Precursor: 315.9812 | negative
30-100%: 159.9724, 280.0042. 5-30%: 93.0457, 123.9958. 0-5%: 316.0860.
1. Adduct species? [M+Cl]-
2. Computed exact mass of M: 281.0123
3. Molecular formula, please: C12H9Cl2N3O
4. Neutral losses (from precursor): ClH (hydrogen chloride) to 280.0042
5. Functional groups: urea, benzene ring, pyridine, aryl chloride
6. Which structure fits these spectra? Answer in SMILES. O=C(Nc1cccnc1)Nc1cc(Cl)ccc1Cl
7. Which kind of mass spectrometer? Orbitrap ID-X, MSn scans merged into one pseudo-MS2
8. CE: stepped or merged NCE 15/20/40/60
